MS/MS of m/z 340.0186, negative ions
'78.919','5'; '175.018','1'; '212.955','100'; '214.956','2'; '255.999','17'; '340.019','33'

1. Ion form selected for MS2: [M-H]-
2. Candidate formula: C14H16BrNO4
3. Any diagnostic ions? 78.919 = bromide
4. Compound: 2-[4-(3-bromo-2-methylbenzoyl)morpholin-2-yl]acetic acid
5. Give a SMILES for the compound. Cc1c(Br)cccc1C(=O)N1CCOC(CC(=O)O)C1
6. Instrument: Bruker timsTOF Pro 2
7. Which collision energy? 20 eV
8. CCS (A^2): 179.3
